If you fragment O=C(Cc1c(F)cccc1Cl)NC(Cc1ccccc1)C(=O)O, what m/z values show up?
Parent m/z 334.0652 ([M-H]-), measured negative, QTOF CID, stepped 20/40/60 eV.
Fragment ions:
103.054 [13]; 147.045 [27]; 164.072 [100]; 166.006 [13]; 270.070 [3]; 334.065 [12]
CCS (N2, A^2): 174.3
